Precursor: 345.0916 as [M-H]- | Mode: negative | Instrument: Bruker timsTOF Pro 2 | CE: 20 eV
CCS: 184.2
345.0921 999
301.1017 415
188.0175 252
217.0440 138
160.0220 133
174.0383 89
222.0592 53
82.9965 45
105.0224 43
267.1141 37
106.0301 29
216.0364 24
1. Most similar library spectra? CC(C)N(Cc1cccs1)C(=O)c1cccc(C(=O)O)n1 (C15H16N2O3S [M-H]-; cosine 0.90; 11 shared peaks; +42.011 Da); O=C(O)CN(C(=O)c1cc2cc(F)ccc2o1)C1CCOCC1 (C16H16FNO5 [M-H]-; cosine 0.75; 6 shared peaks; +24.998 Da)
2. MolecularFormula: C17H18N2O4S
3. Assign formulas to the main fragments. 301.1017 C16H17N2O2S-; 217.0440 C11H9N2OS-; 160.0220 C9H6NS-
4. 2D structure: O=C(O)c1cccc(C(=O)N(Cc2cccs2)CC2CCCO2)n1
